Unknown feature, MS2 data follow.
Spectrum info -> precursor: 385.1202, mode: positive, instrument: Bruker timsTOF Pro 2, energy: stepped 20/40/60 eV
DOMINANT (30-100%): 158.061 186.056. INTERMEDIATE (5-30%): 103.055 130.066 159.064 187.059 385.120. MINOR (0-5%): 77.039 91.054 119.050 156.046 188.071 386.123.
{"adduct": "[M+H]+", "formula": "C20H17FN2O5", "smiles": "COc1cc(OC)c(NC(=O)c2cc(-c3ccc4c(c3)CCO4)no2)cc1F"}
